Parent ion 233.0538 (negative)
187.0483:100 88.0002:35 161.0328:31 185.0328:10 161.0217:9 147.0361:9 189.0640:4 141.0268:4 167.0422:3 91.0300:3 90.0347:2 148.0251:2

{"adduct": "[M-H]-", "formula": "C9H9F3N2O2", "smiles": "O=C(O)C1CCCn2cc(C(F)(F)F)nc21", "name": "2-(trifluoromethyl)-5H,6H,7H,8H-imidazo[1,2-a]pyridine-8-carboxylic acid", "instrument": "Orbitrap ID-X, MSn scans merged into one pseudo-MS2", "collision_energy": "NCE 15/20/40/60 merged"}
